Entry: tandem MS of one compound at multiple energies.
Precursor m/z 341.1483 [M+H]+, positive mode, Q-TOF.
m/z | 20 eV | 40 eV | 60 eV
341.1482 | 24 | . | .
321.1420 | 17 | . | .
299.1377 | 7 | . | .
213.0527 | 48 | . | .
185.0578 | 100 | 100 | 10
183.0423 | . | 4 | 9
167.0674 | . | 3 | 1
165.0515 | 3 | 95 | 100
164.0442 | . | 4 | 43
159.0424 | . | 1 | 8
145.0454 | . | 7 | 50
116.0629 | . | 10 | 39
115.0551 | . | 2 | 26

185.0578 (C10H8F3+) dominates at low energy and 165.0515 (C10H7F2+) at high energy.
fragments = 321.1420 C17H19F2N2O2+; 213.0527 C11H8F3O+; 185.0578 C10H8F3+; 165.0515 C10H7F2+
formula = C17H19F3N2O2
smiles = N1(C(C)=O)CCN(C(=O)C2(c3cccc(C(F)(F)F)c3)CC2)CC1
name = 1-(4-{1-[3-(trifluoromethyl)phenyl]cyclopropanecarbonyl}piperazin-1-yl)ethan-1-one
